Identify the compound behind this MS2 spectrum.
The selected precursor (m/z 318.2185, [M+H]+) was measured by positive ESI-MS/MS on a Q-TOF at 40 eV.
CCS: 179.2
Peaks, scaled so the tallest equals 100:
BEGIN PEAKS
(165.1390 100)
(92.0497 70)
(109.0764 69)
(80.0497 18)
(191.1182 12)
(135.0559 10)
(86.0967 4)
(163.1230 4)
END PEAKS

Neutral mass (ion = [M+H]+): 318.2185 - 1.0073 = 317.2112 Da.
Tolerance 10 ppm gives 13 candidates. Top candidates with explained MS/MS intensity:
C11H27N9S +0.7 ppm, 93%
C18H27N3O2 +2.8 ppm, 100%
C13H25F2N7 -8.6 ppm, 93%
Looks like C18H27N3O2 is the answer: fragments fit, +2.8 ppm, RDBE 7.
Interpreting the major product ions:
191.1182 C11H15N2O+, loss of C7H13NO
165.1390 C10H17N2+, loss of C8H11NO2
163.1230 C10H15N2+, loss of C8H13NO2
135.0559 C7H7N2O+, loss of C11H21NO
109.0764 C6H9N2+, loss of C12H19NO2
92.0497 C6H6N+, loss of C12H22N2O2
86.0967 C5H12N+, loss of C13H16N2O2
80.0497 C5H6N+, loss of C13H22N2O2
Result: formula C18H27N3O2, SMILES CC(C)CN(Cc1ccccn1)C(=O)NC1CC12CCOCC2
Positional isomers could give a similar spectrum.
